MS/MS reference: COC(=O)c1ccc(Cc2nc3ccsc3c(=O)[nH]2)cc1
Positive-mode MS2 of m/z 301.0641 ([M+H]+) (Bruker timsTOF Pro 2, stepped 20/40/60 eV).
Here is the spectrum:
> 70.9950 <3>
> 91.0542 <8> (C7H7+)
> 98.0063 <6>
> 105.0700 <4> (C8H9+)
> 110.0062 <4>
> 121.0652 <16> (C8H9O+)
> 126.0014 <6>
> 135.0019 <14> (C6H3N2S+)
> 135.9856 <7> (C6H2NOS+)
> 138.0015 <8>
> 149.0602 <9> (C9H9O2+)
> 165.0125 <5> (C7H5N2OS+)
> 240.0361 <8> (C13H8N2OS+)
> 241.0435 <29> (C13H9N2OS+)
> 269.0385 <34> (C14H9N2O2S+)
> 301.0649 <100> (C15H13N2O3S+)
Ion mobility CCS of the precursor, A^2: 170.4
